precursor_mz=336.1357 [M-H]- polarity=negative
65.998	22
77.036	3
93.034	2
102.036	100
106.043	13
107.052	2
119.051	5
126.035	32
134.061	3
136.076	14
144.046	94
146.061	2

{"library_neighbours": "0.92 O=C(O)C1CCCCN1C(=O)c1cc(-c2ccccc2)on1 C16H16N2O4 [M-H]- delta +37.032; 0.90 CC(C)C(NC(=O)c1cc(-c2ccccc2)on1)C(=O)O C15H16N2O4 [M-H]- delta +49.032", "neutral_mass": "337.1426", "formula": "C19H19N3O3", "precursor_ion": "C19H18N3O3-", "fragments": "144.046 C9H6NO-; 136.076 C8H10NO-; 126.035 C9H4N-; 119.051 C8H7O-; 106.043 C5H4N3-; 65.998 C3NO-", "rdbe": "12", "smiles": "c1c(CNC(=O)NCCc2ccc(O)cc2)noc1-c1ccccc1", "instrument": "Bruker timsTOF Pro 2", "collision_energy": "60 eV", "ccs": "186.4"}
